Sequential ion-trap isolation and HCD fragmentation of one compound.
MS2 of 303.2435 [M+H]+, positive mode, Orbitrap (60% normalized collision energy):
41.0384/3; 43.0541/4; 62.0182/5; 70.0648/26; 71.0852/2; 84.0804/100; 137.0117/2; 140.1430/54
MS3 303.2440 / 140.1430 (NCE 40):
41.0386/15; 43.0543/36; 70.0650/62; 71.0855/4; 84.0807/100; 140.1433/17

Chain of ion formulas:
C19H31N2O+, minus C10H13NO gives C9H18N+
{"formula": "C19H30N2O", "smiles": "Cc1cc(C)c(NC(=O)C2CCCN2CCC(C)C)c(C)c1"}
